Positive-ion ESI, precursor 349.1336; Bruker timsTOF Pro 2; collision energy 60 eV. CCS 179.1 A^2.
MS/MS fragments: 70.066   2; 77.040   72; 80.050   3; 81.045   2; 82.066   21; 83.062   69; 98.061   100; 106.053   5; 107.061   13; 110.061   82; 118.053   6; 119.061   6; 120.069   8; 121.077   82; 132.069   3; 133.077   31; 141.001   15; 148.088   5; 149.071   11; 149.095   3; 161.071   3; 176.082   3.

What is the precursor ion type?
[M+H]+
Formula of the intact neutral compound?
C16H20N4O3S
Compound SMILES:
CN1C(=O)CC(CNS(=O)(=O)c2ccccc2)C1c1nccn1C
